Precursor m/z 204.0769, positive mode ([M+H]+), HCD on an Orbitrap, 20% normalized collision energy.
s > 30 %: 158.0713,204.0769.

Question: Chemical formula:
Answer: C10H9N3O2
Question: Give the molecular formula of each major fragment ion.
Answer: 158.0713 C9H8N3+
Question: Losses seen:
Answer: CH2O2 (formic acid (or H2O + CO)) to 158.0713
Question: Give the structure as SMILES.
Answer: O=C(O)CNc1ncnc2ccccc12
